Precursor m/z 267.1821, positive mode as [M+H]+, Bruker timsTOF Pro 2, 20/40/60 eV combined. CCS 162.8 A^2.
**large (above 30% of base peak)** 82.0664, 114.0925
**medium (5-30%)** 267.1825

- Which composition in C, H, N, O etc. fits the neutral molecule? C13H22N4O2
- Top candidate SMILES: COC1CC(C(=O)Nc2ccn(C(C)C)n2)N(C)C1
- Name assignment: (2S,4S)-4-methoxy-1-methyl-N-[1-(propan-2-yl)-1H-pyrazol-3-yl]pyrrolidine-2-carboxamide
